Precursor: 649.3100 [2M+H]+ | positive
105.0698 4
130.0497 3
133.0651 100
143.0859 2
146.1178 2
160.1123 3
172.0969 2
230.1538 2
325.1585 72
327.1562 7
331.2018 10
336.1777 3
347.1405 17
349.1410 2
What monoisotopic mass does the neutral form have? 324.1508
Formula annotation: C16H24N2O3S
Precursor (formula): C32H49N4O6S2+
Interpreted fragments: 160.1123 C11H14N+, 133.0651 C9H9O+, 105.0698 C8H9+
Predicted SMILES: Cc1ccc(C(=O)N2CCCCC2CNS(C)(=O)=O)c(C)c1
MS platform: Bruker timsTOF Pro 2
Collision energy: stepped 20/40/60 eV
CCS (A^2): 244.7
